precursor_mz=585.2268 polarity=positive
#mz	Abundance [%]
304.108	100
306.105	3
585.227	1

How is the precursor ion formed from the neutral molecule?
[2M+Na]+
Which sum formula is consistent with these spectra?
C15H20ClNO2
MS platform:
Bruker timsTOF Pro 2
Energy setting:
20/40/60 eV combined
CCS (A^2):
242.3
